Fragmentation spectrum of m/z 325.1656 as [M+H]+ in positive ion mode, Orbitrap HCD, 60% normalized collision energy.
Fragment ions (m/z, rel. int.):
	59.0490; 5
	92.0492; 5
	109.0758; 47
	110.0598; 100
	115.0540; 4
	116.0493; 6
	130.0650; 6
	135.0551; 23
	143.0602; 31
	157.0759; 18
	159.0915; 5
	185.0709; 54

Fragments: 185.0709 C11H9N2O+, 157.0759 C10H9N2+, 143.0602 C9H7N2+, 135.0551 C7H7N2O+, 130.0650 C9H8N+, 116.0493 C8H6N+, 109.0758 C6H9N2+, 92.0492 C6H6N+
Formula: C18H20N4O2
Groups: methoxy; urea; benzene ring; pyridine; indole
Smiles: COCCn1cc(NC(=O)NCc2ccccn2)c2ccccc21
